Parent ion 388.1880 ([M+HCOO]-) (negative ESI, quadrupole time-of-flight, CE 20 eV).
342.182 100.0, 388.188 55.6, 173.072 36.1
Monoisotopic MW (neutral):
343.1896
Which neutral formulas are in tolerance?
C10H27FN7O3P (+0.3 ppm), C19H25N3O3 (+0.6 ppm), C13H26N7O2P (+3.6 ppm), C13H27F2N3O5 (-6.1 ppm); 39 CHNOPSFCl formulas within 10 ppm
Chemical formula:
C19H25N3O3
Top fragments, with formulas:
342.182 C19H24N3O3-, 173.072 C10H9N2O-
Structure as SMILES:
N(C(=O)NCc1coc(-c2ccccc2)n1)C1CC(C)(C)OC1(C)C
